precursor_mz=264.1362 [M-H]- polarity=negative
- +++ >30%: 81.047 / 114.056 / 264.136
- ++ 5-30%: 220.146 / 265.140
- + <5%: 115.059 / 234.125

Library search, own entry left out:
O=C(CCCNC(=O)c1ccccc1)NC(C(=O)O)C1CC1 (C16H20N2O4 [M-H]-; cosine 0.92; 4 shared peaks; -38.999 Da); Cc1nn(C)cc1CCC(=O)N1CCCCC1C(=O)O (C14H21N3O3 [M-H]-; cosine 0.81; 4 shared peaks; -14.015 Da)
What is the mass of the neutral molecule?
265.1426
Formulas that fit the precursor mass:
C13H19N3O3 (+3.1 ppm), C11H21F2N3S (+4.0 ppm), C8H20ClN7O (+6.4 ppm), C13H19F4N (-7.1 ppm), C10H23N3O3S (-9.6 ppm); 11 CHNOPSFCl formulas within 10 ppm
Deduce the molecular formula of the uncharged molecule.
C13H19N3O3
Structure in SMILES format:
Cc1nccn1CCCC(=O)N1CCC(C(=O)O)C1
What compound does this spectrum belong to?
1-[4-(2-methyl-1H-imidazol-1-yl)butanoyl]pyrrolidine-3-carboxylic acid
Instrument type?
Bruker timsTOF Pro 2
Collision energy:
20 eV
Collision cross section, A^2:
164.7
